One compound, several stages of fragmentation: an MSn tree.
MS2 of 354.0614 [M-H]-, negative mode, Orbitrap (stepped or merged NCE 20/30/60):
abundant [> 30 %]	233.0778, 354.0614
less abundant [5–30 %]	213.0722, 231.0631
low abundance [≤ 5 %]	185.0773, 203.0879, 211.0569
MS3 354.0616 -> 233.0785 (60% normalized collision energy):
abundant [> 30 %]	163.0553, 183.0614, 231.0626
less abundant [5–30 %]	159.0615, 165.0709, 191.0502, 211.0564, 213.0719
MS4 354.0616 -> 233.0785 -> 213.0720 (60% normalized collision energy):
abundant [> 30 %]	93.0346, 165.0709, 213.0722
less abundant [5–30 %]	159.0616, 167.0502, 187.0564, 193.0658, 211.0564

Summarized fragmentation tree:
C16H14F2NO4S- -(C2H3NO3S)-> C14H11F2O- -(FH)-> C14H10FO-
FORMULA	C16H15F2NO4S
SMILES	Fc1cc(C(C)C(=O)NS(C)(=O)=O)ccc1-c1ccc(O)c(F)c1
